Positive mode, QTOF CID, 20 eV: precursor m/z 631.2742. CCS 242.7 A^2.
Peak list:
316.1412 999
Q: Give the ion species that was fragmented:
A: [2M+H]+
Q: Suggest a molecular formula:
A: C15H17N5O3
Q: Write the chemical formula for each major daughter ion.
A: 316.1412 C15H18N5O3+
